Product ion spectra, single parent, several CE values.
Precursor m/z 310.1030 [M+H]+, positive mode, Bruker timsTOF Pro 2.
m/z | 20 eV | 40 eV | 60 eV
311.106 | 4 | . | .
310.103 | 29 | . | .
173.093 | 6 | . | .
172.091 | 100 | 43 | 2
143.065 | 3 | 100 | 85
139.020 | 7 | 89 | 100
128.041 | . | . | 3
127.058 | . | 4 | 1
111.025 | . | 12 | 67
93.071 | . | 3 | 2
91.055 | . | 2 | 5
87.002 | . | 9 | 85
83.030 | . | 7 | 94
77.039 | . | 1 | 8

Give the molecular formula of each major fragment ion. 139.020 C7H4FO2+; 111.025 C6H4FO+; 87.002 C2H3N2S+; 83.030 C5H4F+
Write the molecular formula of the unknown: C14H16FN3O2S
Tentative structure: CC(C)(C)c1nnc(CNC(=O)c2cc(F)ccc2O)s1
